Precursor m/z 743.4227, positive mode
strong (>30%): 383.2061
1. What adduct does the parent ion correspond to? [2M+Na]+
2. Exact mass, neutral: 360.2161
3. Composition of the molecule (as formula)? C19H28N4O3
4. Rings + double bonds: 8
5. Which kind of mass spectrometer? Bruker timsTOF Pro 2
6. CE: 40 eV
7. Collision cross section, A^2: 273.6
